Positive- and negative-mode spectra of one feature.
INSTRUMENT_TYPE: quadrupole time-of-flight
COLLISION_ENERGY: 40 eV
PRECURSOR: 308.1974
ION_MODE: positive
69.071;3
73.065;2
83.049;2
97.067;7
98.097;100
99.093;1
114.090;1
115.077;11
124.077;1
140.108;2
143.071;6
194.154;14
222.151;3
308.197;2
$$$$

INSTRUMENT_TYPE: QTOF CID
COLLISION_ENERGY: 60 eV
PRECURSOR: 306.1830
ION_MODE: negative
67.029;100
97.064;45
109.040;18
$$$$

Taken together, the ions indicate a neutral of 307.1901 from 308.1974 as [M+H]+; 307.1903 from 306.1830 as [M-H]-.
Neutral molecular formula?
C16H25N3O3
Fragment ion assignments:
from the [M+H]+ precursor, 194.154 C12H20NO+, 143.071 C7H11O3+, 115.077 C6H11O2+, 98.097 C6H12N+, 97.067 C6H9O+
Predicted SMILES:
CC1CCN(C(=O)CC(C)(C)CC(=O)O)CC1n1ccnc1
